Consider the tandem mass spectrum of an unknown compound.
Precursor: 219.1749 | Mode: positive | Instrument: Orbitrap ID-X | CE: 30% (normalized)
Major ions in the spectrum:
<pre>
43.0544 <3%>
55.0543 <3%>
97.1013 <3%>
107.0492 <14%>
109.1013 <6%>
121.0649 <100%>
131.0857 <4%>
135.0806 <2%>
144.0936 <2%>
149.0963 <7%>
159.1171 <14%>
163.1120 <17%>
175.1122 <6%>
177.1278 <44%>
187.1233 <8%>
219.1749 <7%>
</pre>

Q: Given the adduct [M+H]+, what is the neutral mass? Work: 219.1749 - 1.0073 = 218.1676 Da.
Candidates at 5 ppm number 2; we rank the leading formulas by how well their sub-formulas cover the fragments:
C15H22O +2.6 ppm, 97%
C12H23FO2 -2.7 ppm, 4%
Consensus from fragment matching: C15H22O (+2.6 ppm error, RDBE 5).
Working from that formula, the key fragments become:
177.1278 C12H17O+, loss of C3H6
163.1120 C11H15O+, loss of C4H8
159.1171 C12H15+, loss of C3H8O
149.0963 C10H13O+, loss of C5H10
121.0649 C8H9O+, loss of C7H14
109.1013 C8H13+, loss of C7H10O
107.0492 C7H7O+, loss of C8H16
The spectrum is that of Aristolone, C15H22O, SMILES CC1CCCC2=CC(=O)C3C(C3(C)C)C21C.
Biosynthetic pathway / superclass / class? Terpenoids / Sesquiterpenoids
Reported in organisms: Laurencia similis, Cyperus rotundus, Axinyssa isabela, among others
